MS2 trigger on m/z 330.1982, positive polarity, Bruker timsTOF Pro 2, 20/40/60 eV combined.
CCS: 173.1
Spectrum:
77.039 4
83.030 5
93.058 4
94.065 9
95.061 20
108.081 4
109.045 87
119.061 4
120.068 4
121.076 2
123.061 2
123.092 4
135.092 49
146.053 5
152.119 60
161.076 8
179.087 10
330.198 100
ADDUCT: [M+H]+
FORMULA: C19H24FN3O
GROUPS: amide; benzene ring; pyrazole; aryl fluoride
SMILES: CC(CC(=O)N1CC(Cc2cnn(C)c2)C1)Cc1cccc(F)c1
